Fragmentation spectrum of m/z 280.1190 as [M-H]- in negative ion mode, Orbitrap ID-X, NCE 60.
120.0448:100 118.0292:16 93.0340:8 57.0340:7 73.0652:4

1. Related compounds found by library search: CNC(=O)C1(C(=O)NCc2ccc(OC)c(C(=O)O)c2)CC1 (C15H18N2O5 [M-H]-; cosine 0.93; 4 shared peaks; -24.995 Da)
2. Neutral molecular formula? C14H19NO5
3. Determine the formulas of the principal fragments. 120.0448 C7H6NO-; 118.0292 C7H4NO-; 93.0340 C6H5O-
4. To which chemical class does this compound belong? Carboxylic acids and derivatives
5. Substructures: carboxylic acid; methoxy; carbamate; benzene ring
6. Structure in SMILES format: COc1ccccc1C(NC(=O)OC(C)(C)C)C(=O)O
